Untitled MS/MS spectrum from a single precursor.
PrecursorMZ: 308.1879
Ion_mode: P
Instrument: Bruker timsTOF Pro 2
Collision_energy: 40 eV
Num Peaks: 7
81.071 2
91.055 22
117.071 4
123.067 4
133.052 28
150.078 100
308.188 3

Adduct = [M+H]+
Fragments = 150.078 C6H8N5+; 133.052 C6H5N4+; 117.071 C9H9+; 91.055 C7H7+
Diagnostic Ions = 91.055 = benzyl/tropylium
Formula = C18H21N5
Rdbe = 11
Groups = aniline nitrogen, benzene ring, pyrazole, pyrimidine
Smiles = Cn1cc2c(NC3CCCC(c4ccccc4)C3)ncnc2n1
